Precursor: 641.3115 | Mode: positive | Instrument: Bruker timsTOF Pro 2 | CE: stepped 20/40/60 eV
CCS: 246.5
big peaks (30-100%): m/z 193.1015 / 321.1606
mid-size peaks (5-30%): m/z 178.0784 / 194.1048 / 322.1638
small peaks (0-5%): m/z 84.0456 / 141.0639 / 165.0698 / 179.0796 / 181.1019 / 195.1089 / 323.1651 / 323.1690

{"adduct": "[2M+H]+", "formula": "C20H20N2O2", "name": "5-[4-(naphthalen-1-yl)-1,2,3,6-tetrahydropyridine-1-carbonyl]pyrrolidin-2-one", "smiles": "O=C1CCC(C(=O)N2CC=C(c3cccc4ccccc34)CC2)N1"}
